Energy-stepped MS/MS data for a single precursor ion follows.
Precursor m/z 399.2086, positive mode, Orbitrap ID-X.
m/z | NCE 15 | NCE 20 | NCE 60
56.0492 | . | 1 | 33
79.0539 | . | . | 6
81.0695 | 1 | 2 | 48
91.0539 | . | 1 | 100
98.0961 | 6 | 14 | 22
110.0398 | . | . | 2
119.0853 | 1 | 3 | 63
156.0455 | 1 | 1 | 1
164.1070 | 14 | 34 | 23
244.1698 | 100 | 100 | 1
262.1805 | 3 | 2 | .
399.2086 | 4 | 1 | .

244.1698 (C16H22NO+) is most intense at low collision energy but is overtaken by 91.0539 (C7H7+) at high collision energy.
Q: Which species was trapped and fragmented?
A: [M+H]+
Q: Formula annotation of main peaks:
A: 244.1698 C16H22NO+; 164.1070 C10H14NO+; 119.0853 C9H11+; 98.0961 C6H12N+; 91.0539 C7H7+; 81.0695 C6H9+; 56.0492 C3H6N+
Q: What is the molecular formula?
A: C23H27FN2O3
Q: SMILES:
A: CCC(C(=O)NC1CCCC(OC(=O)Nc2ccc(F)cc2)C1)c1ccccc1
